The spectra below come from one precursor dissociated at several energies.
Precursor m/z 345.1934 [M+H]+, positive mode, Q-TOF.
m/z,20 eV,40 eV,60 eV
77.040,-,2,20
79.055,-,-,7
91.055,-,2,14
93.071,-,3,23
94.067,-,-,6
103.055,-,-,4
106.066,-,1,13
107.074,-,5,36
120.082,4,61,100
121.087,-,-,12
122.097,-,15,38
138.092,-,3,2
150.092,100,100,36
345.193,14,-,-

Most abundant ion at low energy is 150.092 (C9H12NO+); at high energy it is 120.082 (C8H10N+).
1. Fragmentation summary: 150.092 C9H12NO+; 122.097 C8H12N+; 120.082 C8H10N+; 107.074 C7H9N+; 106.066 C7H8N+; 91.055 C7H7+; 77.040 C6H5+
2. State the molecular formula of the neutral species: C18H24N4O3
3. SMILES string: COc1nc(C)cc(C)c1CN1CC2COCC2(c2nnc(C)o2)C1
